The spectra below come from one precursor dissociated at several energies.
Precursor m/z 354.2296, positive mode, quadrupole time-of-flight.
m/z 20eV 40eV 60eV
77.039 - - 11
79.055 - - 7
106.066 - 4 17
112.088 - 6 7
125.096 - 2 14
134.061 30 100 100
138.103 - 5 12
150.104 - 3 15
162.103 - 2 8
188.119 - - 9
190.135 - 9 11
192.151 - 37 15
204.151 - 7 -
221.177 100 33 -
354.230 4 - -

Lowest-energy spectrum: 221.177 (C12H21N4+) on top. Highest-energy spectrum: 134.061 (C8H8NO+) on top.
Q: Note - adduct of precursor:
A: [M+H]+
Q: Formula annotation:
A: C20H27N5O
Q: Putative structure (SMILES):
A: Cc1cnccc1CC(=O)N1CC(c2nc(C(C)C)n[nH]2)C(C2CC2)C1
